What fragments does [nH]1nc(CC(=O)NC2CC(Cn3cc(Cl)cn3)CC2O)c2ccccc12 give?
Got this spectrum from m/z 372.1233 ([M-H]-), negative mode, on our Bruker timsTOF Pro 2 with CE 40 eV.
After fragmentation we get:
mass & int [%] & label \\
100.9910 & 7 & C3H2ClN2- \\
101.0398 & 8 &  \\
129.0446 & 9 & C8H5N2- \\
131.0612 & 100 & C8H7N2- \\
157.0409 & 24 & C9H5N2O- \\
